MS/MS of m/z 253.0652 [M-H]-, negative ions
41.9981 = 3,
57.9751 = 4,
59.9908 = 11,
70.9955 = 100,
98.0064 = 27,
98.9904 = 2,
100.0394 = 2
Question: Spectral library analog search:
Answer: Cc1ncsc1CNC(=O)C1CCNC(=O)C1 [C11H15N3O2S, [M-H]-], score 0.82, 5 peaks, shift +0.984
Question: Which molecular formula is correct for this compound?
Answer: C11H14N2O3S
Question: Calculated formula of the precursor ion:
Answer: C11H13N2O3S-
Question: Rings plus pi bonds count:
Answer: 6
Question: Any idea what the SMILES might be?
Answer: Cc1ncsc1C(=O)N1CCCCC1C(=O)O
Question: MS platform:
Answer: Orbitrap ID-X
Question: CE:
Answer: NCE 60
